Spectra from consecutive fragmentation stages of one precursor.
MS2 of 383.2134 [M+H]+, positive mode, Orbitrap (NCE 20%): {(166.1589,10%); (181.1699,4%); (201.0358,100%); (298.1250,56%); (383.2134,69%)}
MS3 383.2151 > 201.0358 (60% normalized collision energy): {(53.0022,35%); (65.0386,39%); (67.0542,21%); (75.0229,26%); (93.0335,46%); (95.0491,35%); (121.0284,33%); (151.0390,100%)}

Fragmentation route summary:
C20H29F2N2O3+ -(C11H22N2)-> C9H7F2O3+
formula: C20H28F2N2O3
smiles: FC(F)Oc1cc2c(cc1CNC1CCC(N3CCCCC3)CC1)OCO2
